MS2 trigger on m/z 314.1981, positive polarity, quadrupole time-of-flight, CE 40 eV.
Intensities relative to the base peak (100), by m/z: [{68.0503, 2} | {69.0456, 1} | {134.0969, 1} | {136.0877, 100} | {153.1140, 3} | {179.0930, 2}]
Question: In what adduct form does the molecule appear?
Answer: [M+H]+
Question: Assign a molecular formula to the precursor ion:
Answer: C17H24N5O+
Question: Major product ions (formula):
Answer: 153.1140 C7H13N4+, 136.0877 C7H10N3+
Question: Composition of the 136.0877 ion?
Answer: C7H10N3+
Question: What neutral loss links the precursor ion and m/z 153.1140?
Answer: C10H11NO
Question: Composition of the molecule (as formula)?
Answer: C17H23N5O
Question: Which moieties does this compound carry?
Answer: urea, benzene ring
Question: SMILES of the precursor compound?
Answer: CCCc1ccc(NC(=O)NC2CCCn3nc(C)nc32)cc1
Question: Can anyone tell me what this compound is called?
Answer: 3-{2-methyl-5H,6H,7H,8H-[1,2,4]triazolo[1,5-a]pyridin-8-yl}-1-(4-propylphenyl)urea
